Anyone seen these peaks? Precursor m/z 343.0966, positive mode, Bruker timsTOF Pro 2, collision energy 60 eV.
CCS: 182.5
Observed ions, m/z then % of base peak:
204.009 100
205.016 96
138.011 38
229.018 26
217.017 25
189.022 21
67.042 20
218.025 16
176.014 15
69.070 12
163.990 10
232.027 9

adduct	[M+H]+
formula	C17H15ClN4O2
name	6-chloro-1-{[5-(2-methylpropyl)-1,2,4-oxadiazol-3-yl]methyl}-4-oxo-1,4-dihydroquinoline-3-carbonitrile
smiles	C(C)(C)Cc1nc(Cn2cc(C#N)c(=O)c3cc(Cl)ccc32)no1
